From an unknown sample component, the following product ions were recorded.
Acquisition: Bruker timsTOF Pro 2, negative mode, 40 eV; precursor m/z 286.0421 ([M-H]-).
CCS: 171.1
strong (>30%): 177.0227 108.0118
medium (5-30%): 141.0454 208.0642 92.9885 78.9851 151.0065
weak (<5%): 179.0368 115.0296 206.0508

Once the [M-H]- adduct is accounted for, M = 286.0421 + 1.0073 = 287.0494 Da.
Mass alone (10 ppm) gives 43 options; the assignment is C11H14ClN3O2S, error -0.5 ppm, RDBE 6.
Explained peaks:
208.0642 C10H11ClN3-, loss of CH2O2S
177.0227 C9H6ClN2-, loss of C2H7NO2S
151.0065 C7H4ClN2-, loss of C4H9NO2S
141.0454 C9H5N2-, loss of C2H8ClNO2S
108.0118 C2H6NO2S-, loss of C9H7ClN2
92.9885 CH3NO2S-, loss of C10H10ClN2
78.9851 CH3O2S-, loss of C10H10ClN3
Assign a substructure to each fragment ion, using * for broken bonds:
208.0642 *N(C)C(C)c1nc2cc(Cl)ccc2[nH]1
177.0227 *C(C)c1nc2cc(Cl)ccc2[nH]1
151.0065 *c1nc2cc(Cl)ccc2[nH]1
141.0454 *c1ccc2[nH]c(C(*)C)nc2c1
Matched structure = N-[1-(5-chloro-1H-1,3-benzodiazol-2-yl)ethyl]-N-methylmethanesulfonamide, C11H14ClN3O2S, CC(c1nc2cc(Cl)ccc2[nH]1)N(C)S(C)(=O)=O
